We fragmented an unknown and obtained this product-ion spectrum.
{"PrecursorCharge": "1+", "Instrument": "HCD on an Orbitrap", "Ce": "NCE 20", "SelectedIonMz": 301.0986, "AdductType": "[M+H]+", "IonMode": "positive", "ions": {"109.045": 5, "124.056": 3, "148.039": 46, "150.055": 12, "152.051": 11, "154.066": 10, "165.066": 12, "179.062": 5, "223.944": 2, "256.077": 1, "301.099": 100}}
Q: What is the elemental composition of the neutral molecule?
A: C16H13FN2O3
Q: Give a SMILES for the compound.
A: O=C(Cc1ccc(F)cc1)NN=Cc1ccc2c(c1)OCO2
